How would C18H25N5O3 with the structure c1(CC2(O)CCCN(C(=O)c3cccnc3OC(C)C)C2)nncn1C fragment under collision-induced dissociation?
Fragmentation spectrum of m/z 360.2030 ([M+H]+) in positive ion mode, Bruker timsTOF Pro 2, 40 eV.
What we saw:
intense [over 30%]: 96.081 [C6H10N+], 122.024 [C6H4NO2+], 179.130 [C9H15N4+], 197.140 [C9H17N4O+]. moderate [5 to 30%]: 84.056 [C3H6N3+], 98.072 [C4H8N3+], 150.103 [C8H12N3+], 162.103 [C9H12N3+], 300.145 [C15H18N5O2+]. faint [up to 5%]: 94.029 [C5H4NO+], 164.071 [C9H10NO2+], 221.093 [C11H13N2O3+], 282.136 [C15H16N5O+], 318.156 [C15H20N5O3+].
